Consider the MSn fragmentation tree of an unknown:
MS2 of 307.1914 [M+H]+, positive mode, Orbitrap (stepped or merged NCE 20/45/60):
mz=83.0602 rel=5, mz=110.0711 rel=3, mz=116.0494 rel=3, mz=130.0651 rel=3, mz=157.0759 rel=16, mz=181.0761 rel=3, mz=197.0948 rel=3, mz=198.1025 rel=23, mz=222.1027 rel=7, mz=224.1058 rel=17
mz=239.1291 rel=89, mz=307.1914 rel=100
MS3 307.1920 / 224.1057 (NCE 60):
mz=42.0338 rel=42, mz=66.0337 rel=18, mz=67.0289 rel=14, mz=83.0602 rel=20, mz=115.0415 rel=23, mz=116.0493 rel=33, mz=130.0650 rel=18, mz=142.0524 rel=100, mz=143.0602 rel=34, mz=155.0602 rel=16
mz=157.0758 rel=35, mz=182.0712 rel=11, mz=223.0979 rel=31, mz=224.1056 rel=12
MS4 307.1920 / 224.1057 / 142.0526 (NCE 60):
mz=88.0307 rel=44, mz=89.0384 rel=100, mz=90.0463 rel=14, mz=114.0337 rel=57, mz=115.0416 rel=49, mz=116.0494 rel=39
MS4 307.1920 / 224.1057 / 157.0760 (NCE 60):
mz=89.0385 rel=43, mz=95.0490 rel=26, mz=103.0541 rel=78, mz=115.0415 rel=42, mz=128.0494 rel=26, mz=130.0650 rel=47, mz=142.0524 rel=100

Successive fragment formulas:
C19H23N4+, minus C6H11 gives C13H12N4+
Q: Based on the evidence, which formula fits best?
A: C19H22N4
Q: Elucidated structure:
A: c1(NC2CCCC2)cc(C)nc2c(-c3ccccc3)c(C)nn12
